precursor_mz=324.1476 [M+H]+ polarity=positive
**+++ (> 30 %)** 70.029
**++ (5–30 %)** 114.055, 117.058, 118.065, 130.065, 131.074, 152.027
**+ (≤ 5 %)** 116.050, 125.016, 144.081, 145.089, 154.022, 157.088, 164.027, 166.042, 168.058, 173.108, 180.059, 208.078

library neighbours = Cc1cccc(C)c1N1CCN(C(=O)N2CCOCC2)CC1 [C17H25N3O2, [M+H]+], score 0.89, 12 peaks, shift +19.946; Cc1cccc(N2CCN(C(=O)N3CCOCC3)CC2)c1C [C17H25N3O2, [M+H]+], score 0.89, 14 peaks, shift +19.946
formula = C16H22ClN3O2
fragments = 166.042 C9H9ClN+, 152.027 C8H7ClN+, 131.074 C9H9N+, 130.065 C9H8N+, 118.065 C8H8N+, 117.058 C8H7N+, 114.055 C5H8NO2+, 70.029 C3H4NO+
groups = aniline nitrogen, urea, benzene ring, piperazine, morpholine, aryl chloride
smiles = Cc1c(Cl)cccc1N1CCN(C(=O)N2CCOCC2)CC1
instrument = Bruker timsTOF Pro 2
collision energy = 60 eV
ccs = 174.4
